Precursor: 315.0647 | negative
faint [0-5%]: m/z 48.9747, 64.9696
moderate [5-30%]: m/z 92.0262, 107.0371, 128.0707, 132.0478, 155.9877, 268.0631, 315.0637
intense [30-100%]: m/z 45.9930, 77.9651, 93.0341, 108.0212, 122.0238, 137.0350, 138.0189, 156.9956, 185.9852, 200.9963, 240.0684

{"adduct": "[M-H]-", "neutral_mass": "316.0729", "formula": "C12H16N2O6S", "smiles": "O=[N+]([O-])c1ccccc1S(=O)(=O)NC(CC(C)C)C(=O)O", "instrument": "Orbitrap ID-X, MSn scans merged into one pseudo-MS2", "collision_energy": "stepped or merged NCE 20/30/40/60"}
